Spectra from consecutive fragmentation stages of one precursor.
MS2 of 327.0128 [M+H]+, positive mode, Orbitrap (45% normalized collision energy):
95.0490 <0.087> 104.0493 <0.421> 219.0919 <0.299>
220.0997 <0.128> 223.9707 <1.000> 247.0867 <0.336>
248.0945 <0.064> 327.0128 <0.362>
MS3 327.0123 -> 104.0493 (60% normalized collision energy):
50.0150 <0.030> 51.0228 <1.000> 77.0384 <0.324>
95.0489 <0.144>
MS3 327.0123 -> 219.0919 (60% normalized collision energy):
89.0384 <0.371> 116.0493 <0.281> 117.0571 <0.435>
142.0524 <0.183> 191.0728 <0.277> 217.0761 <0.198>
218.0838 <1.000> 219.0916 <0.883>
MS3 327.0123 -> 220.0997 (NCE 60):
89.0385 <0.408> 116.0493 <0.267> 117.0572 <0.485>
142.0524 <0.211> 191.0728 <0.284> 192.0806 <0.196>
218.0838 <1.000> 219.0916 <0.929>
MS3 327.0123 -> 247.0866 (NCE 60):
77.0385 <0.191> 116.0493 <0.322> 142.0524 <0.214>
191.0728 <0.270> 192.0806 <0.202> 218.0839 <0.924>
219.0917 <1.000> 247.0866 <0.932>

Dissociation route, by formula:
C16H12BrN2O+ -(CHBrO)-> C15H11N2+
C16H12BrN2O+ -(CBrO)-> C15H12N2+
C16H12BrN2O+ -(BrH)-> C16H11N2O+
Formula	C16H11BrN2O
Smiles	O=c1c(Br)cc(-c2ccccn2)cn1-c1ccccc1
